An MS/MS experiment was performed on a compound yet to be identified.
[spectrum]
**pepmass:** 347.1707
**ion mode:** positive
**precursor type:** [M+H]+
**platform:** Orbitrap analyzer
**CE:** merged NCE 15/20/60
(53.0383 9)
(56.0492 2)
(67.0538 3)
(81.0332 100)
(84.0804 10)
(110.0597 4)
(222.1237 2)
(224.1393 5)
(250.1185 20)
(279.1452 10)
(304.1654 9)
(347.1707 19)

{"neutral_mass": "346.1641", "precursor_ion": "C17H23N4O4+", "fragments": "279.1452 C13H19N4O3+, 250.1185 C12H16N3O3+, 84.0804 C5H10N+, 81.0332 C5H5O+, 53.0383 C4H5+", "diagnostic_ions": "84.0804 = tetrahydropyridinium (piperidine type)", "formula": "C17H22N4O4", "rdbe": "9", "groups": "urea, piperidine, furan", "smiles": "C1(c2noc(COC3CCCN(C(=O)NCc4ccco4)C3)n2)CC1", "name": "3-[(3-CYCLOPROPYL-1,2,4-OXADIAZOL-5-YL)METHOXY]-N-[(FURAN-2-YL)METHYL]PIPERIDINE-1-CARBOXAMIDE"}
